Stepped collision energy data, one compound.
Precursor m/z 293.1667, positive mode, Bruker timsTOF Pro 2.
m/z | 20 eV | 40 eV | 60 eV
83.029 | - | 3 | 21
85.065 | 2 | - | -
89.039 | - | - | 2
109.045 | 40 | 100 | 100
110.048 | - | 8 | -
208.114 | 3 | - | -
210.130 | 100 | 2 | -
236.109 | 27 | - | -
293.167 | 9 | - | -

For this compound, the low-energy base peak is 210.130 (C12H17FNO+) and the high-energy base peak is 109.045 (C7H6F+).
{"adduct": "[M+H]+", "fragments": "236.109 C13H15FNO2+, 210.130 C12H17FNO+, 109.045 C7H6F+", "formula": "C16H21FN2O2", "name": "3-cyclopropyl-1-[(3-fluorophenyl)methyl]-1-[(oxolan-2-yl)methyl]urea", "smiles": "O=C(NC1CC1)N(Cc1cccc(F)c1)CC1CCCO1"}
